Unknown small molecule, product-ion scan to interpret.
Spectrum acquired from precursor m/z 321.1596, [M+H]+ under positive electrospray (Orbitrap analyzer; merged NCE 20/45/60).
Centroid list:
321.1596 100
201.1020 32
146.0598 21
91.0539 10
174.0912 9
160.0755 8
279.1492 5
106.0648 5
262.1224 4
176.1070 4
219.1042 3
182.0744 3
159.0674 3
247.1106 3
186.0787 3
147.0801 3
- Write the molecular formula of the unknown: C20H20N2O2
- Functional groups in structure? amide, methoxy, benzene ring
- Identify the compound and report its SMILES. COc1ccc2c(c1)C1=NN(C(C)=O)C(c3ccccc3)C1CC2
